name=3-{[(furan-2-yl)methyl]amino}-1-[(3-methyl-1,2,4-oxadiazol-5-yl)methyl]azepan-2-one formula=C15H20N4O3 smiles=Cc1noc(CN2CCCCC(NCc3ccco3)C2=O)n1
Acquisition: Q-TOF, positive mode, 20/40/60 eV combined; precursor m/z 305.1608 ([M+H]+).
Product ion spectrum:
>30%: 81.0335 [C5H5O+]
5-30%: 305.1616 [C15H21N4O3+], 237.1345 [C11H17N4O2+], 225.1355 [C10H17N4O2+], 180.1138 [C9H14N3O+], 96.0811 [C6H10N+]
